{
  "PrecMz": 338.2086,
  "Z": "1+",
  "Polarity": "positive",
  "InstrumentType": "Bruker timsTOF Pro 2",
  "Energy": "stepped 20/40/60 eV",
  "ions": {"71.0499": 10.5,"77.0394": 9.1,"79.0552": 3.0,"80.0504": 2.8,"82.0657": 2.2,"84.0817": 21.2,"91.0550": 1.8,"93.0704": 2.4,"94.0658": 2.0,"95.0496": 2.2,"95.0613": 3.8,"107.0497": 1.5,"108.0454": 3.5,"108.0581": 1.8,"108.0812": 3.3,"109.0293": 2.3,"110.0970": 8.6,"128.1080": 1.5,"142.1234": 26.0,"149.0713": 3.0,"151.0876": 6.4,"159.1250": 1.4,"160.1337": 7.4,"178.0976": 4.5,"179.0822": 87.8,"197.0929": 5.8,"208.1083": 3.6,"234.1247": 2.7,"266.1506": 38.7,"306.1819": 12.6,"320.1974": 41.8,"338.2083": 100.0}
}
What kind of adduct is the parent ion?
[M+H]+
Annotated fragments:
320.1974 C17H26N3O3+, 266.1506 C13H20N3O3+, 179.0822 C9H11N2O2+
Losses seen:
H2O (water) to 320.1974
Assigned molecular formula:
C17H27N3O4
Unsaturation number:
6
Connectivity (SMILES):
CCc1n[nH]c(=O)c(C(=O)N2CC(COC)OC(C)(C)C2)c1CC
